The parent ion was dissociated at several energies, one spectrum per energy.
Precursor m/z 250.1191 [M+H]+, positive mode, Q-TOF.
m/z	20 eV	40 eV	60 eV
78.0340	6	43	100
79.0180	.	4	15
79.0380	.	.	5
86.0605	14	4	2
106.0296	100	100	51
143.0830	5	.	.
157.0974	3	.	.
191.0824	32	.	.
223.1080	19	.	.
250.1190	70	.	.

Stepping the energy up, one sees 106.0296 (C6H4NO+) lose its lead to 78.0340 (C5H4N+).
1. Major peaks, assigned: 223.1080 C11H15N2O3+, 191.0824 C10H11N2O2+, 106.0296 C6H4NO+, 86.0605 C4H8NO+, 79.0180 C5H3O+, 78.0340 C5H4N+
2. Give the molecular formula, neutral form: C12H15N3O3
3. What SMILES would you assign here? CNC(=O)C1CN(Cc2ccc(C#N)o2)CCO1
